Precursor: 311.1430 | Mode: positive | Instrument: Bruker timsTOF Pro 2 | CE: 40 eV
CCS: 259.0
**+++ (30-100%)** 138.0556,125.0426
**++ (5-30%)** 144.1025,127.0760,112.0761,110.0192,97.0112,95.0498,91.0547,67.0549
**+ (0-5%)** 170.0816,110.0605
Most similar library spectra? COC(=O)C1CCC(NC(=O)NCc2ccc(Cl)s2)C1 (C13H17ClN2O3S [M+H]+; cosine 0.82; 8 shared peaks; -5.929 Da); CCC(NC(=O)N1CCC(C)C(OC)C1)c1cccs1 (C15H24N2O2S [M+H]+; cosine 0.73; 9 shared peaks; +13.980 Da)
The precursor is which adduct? [M+H]+
Top-ranked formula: C15H22N2O3S
Annotate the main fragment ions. 138.0556 C7H8NO2+; 125.0426 C7H9S+; 112.0761 C6H10NO+; 97.0112 C5H5S+; 95.0498 C6H7O+
Structural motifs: ester; methoxy; urea; thiophene
Structure, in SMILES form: CCc1ccc(CNC(=O)NC2CCC(C(=O)OC)C2)s1
